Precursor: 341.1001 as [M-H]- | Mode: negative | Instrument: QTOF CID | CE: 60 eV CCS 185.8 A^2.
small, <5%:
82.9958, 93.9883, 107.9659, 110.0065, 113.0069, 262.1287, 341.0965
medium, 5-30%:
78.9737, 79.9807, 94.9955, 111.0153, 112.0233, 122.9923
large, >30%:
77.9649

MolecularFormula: C15H22N2O3S2. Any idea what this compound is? 5-(decahydroquinoline-1-carbonyl)-4-methylthiophene-2-sulfonamide. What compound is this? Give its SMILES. Cc1cc(S(N)(=O)=O)sc1C(=O)N1CCCC2CCCCC21.
